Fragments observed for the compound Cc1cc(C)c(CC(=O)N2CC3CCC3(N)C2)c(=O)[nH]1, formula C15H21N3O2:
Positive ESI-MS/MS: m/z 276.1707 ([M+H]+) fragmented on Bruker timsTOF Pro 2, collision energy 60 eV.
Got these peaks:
| mass | int % | Annotation |
| :-: | :-: | :-: |
| 136.076 | 100 | C8H10NO+ |
| 108.082 | 56 | C7H10N+ |
| 93.059 | 38 | C6H7N+ |
| 107.074 | 8 | C7H9N+ |
| 92.051 | 6 | C6H6N+ |
| 80.051 | 6 | C5H6N+ |
| 77.040 | 5 | C6H5+ |
| 79.056 | 5 | C6H7+ |
Collision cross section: 166.0
